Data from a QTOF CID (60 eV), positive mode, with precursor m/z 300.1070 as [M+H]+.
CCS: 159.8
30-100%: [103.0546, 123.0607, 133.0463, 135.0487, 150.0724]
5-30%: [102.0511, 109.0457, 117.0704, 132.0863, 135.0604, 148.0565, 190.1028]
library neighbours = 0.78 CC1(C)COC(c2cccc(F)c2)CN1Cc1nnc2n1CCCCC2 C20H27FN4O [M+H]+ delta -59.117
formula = C14H18FNO3S
groups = sulfonamide; benzene ring; aryl fluoride
smiles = CC1OCCC1S(=O)(=O)N1CCc2c(F)cccc2C1
